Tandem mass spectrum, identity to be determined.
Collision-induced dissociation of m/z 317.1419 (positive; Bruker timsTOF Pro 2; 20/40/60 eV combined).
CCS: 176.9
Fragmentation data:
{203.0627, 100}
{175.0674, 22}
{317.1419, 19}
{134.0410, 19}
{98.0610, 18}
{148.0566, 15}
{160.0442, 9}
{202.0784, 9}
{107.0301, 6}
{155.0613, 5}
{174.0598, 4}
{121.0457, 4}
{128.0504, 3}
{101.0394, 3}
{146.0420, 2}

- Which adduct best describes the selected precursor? [M+H]+
- If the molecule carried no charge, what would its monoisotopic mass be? 316.1336
- Give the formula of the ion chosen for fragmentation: C16H18FN4O2+
- What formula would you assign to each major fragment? 203.0627 C11H8FN2O+, 175.0674 C10H8FN2+, 148.0566 C9H7FN+, 134.0410 C8H5FN+, 98.0610 C5H8NO+
- Which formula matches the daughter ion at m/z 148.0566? C9H7FN+
- Which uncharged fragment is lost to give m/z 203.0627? C5H10N2O
- What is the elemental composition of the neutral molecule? C16H17FN4O2
- SMILES: Cn1cc(-c2ccc(F)c(C(=O)NC3(C)CCNC3=O)c2)cn1
